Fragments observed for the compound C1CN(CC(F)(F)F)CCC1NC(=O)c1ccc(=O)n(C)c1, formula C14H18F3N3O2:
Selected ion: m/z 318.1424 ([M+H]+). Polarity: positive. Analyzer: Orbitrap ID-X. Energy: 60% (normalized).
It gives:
tall (above 30% of base peak): 136.0392
medium (5-30%): 80.0492, 95.0125, 108.0442, 153.0659
short (below 5%): 42.0337, 68.0492, 112.0367
